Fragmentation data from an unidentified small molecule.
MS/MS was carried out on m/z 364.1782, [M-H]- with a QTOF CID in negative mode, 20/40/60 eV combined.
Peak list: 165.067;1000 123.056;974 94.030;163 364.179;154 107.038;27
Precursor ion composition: C20H22N5O2-
What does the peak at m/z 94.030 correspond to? C5H4NO-
Interpret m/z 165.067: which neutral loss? C12H13N3
Formula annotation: C20H23N5O2
Present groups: amide; tertiary amine; benzene ring; pyridine; pyrrolidine; pyrazole
Output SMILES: CC(=O)NCc1cc(OC2CCN(Cc3cccc4cn[nH]c34)C2)ccn1
Known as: N-{[4-({1-[(1H-indazol-7-yl)methyl]pyrrolidin-3-yl}oxy)pyridin-2-yl]methyl}acetamide
